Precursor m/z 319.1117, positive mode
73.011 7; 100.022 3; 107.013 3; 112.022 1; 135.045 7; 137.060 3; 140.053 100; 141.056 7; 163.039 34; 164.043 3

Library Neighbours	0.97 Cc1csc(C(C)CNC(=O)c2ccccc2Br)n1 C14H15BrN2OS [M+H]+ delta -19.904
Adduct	[M+H]+
Formula	C16H18N2O3S
Fragments	163.039 C9H7O3+; 140.053 C7H10NS+; 135.045 C8H7O2+
Groups	amide, benzene ring, thiazole
Smiles	Cc1cnc(C(C)(C)NC(=O)c2ccc3c(c2)OCCO3)s1
Instrument	Bruker timsTOF Pro 2
Collision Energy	40 eV
Ccs	176.8
